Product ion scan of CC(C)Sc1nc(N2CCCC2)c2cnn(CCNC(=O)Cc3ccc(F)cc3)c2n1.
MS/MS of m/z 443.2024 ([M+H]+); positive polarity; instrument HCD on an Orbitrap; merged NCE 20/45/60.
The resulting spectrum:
|MZ|Abundance|
|---|---|
|72.0805|7|
|109.0445|13|
|180.0816|17|
|194.0491|2|
|206.1031|6|
|222.0805|100|
|248.0959|18|
|264.1273|18|
|265.1225|30|
|307.1696|4|
|401.1547|5|
|443.2024|19|
